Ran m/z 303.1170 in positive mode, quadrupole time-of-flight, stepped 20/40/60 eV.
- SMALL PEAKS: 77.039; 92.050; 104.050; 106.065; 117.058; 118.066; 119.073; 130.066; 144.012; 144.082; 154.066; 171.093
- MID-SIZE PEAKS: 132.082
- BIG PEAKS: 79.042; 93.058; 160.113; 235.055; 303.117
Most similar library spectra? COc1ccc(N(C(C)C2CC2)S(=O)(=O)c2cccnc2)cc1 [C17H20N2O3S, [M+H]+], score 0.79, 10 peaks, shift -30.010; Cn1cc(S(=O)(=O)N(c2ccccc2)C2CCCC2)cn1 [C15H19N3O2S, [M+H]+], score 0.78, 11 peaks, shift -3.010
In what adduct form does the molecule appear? [M+H]+
State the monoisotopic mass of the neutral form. 302.1089
Formulas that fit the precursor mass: C11H13F3N6O (-1.9 ppm), C16H18N2O2S (+2.7 ppm), C11H24FO4PS (-6.5 ppm), C18H16F2O2 (-7.0 ppm); 48 CHNOPSFCl formulas within 10 ppm
What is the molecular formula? C16H18N2O2S
Please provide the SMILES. O=S(=O)(c1cccnc1)N(c1ccccc1)C1CCCC1
Which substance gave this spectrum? N-cyclopentyl-N-phenylpyridine-3-sulfonamide
